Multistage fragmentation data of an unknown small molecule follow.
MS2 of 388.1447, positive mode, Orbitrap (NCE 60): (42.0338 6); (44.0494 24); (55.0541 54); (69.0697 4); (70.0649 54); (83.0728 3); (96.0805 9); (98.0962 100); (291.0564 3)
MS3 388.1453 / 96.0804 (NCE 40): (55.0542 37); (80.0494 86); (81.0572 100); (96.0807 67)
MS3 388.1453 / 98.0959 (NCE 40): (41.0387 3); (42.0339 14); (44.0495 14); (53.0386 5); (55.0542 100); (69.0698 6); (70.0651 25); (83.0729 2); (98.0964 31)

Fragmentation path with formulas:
C18H20ClFN7+, minus C12H10ClFN6 gives C6H10N+
C18H20ClFN7+, minus C12H8ClFN6 gives C6H12N+
adduct	[M+H]+
formula	C18H19ClFN7
smiles	CN1CCC(Nc2ncc3ncnc(Nc4ccc(F)c(Cl)c4)c3n2)CC1
name	Falnidamol
